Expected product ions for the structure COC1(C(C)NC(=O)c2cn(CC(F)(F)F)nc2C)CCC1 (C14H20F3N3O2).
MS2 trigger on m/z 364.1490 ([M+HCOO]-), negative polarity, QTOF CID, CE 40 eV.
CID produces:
mz,intensity
163.0486,100
318.1437,10
143.0417,7
287.1233,3
75.0224,2
